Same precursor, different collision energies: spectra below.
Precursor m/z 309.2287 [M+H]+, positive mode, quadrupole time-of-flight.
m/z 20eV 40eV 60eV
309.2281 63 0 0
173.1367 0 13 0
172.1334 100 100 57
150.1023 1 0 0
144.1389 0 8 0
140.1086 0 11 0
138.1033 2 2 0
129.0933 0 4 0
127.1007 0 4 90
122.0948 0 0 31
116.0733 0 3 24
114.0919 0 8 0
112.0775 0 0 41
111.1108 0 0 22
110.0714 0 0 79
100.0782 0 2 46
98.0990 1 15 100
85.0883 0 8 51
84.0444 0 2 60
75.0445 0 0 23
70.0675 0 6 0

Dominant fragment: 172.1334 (C9H18NO2+) at low energy, 98.0990 (C6H12N+) at high energy.
- What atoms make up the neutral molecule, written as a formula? C16H28N4O2
- 2D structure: COCC1CN(Cc2nnc(C3CCC3)n2C)CC(C)(C)O1
- Identified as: 4-[(5-cyclobutyl-4-methyl-4H-1,2,4-triazol-3-yl)methyl]-6-(methoxymethyl)-2,2-dimethylmorpholine
